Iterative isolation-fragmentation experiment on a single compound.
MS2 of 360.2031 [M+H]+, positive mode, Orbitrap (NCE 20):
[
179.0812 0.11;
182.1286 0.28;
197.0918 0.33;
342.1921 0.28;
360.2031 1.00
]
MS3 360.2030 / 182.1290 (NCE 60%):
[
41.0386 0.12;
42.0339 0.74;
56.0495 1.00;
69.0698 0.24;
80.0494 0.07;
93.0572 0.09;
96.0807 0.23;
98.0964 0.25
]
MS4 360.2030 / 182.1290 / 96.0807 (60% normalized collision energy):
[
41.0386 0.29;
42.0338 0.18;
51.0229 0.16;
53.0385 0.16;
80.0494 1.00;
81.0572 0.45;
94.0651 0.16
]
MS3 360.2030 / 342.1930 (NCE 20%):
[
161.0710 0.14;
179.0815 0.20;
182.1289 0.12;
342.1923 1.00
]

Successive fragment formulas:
C18H26N5O3+, minus C9H10N2O2 gives C9H16N3O+, minus C3H6N2O gives C6H10N+
C18H26N5O3+, minus H2O gives C18H24N5O2+
1. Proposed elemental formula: C18H25N5O3
2. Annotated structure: Cc1noc(C2(C)CCN(C(=O)c3n[nH]c4c3CC(C)OC4C)CC2)n1
